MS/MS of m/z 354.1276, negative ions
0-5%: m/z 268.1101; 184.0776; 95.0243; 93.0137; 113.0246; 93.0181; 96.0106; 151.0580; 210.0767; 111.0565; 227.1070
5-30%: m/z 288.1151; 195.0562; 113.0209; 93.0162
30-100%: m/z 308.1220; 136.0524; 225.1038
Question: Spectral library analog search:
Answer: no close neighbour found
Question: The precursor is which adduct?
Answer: [M+HCOO]-
Question: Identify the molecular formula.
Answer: C15H17F2N3O2
Question: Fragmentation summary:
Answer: 308.1220 C15H16F2N3O2-, 288.1151 C15H15FN3O2-, 113.0209 C6H3F2-, 95.0243 C4H3N2O-, 93.0137 C6H2F-
Question: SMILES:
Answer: CCC(NC(=O)NCc1cc(C)no1)c1ccc(F)cc1F
Question: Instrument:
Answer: Bruker timsTOF Pro 2
Question: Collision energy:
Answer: stepped 20/40/60 eV
Question: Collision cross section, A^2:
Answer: 182.5
